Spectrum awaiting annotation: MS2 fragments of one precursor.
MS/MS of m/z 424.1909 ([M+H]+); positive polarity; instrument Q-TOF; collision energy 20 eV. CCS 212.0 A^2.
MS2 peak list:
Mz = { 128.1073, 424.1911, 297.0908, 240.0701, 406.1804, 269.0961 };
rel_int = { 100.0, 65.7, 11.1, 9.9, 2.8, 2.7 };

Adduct [M+H]+ -> M = 424.1909 - 1.0073 = 423.1836 Da
Mass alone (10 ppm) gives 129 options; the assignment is C20H29N3O5S, error +2.0 ppm, RDBE 8.
Fragment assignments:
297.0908 C13H17N2O4S+, loss of C7H13NO
240.0701 C11H14NO3S+, loss of C9H16N2O2
128.1073 C7H14NO+, loss of C13H16N2O4S
Rough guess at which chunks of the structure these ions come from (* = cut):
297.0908 *C(=O)CNC(=O)c1cccc(S(=O)(=O)N(CC)CC)c1
240.0701 *C(=O)c1cccc(S(=O)(=O)N(CC)CC)c1
128.1073 *N1C2CCC1CC(O)C2
We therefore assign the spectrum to CCN(CC)S(=O)(=O)c1cccc(C(=O)NCC(=O)N2C3CCC2CC(O)C3)c1, a compound of formula C20H29N3O5S.
